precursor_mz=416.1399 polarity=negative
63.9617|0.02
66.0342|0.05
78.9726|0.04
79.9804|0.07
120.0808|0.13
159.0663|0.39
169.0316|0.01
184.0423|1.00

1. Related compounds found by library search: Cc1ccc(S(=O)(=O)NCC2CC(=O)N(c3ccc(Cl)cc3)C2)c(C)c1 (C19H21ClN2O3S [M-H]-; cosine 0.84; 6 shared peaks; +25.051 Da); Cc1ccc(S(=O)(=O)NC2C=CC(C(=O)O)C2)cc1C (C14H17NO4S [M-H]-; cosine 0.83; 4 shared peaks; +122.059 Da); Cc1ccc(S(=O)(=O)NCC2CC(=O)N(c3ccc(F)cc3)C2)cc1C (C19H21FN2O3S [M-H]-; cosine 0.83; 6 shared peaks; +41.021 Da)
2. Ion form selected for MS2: [M+HCOO]-
3. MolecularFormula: C18H21N5O2S
4. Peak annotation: 184.0423 C6H8N4OS-
5. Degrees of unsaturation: 11
6. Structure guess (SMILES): Cc1ccc(C)c(S(=O)(=O)NCCNc2ccc(-n3cccc3)nn2)c1
7. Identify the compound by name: N-(2-((6-(1H-pyrrol-1-yl)pyridazin-3-yl)amino)ethyl)-2,5-dimethylbenzenesulfonamide
8. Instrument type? Orbitrap ID-X
9. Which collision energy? 60% (normalized)
